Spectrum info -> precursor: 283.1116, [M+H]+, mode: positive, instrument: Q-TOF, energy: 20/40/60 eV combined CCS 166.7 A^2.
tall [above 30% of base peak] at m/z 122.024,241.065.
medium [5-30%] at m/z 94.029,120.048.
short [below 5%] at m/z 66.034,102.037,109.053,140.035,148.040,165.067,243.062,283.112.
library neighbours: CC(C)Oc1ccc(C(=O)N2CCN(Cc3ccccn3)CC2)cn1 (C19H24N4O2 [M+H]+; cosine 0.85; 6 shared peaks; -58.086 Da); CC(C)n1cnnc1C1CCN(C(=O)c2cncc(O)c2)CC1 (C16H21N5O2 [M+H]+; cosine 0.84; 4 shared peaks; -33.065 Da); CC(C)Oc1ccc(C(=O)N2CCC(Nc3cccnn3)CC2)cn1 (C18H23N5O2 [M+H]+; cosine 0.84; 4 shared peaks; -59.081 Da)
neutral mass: 282.1038
formula: C13H18N2O3S
neutral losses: C3H6 (propene) to 241.065
smiles: CC(C)Oc1ccc(C(=O)N2CCS(=O)CC2)cn1
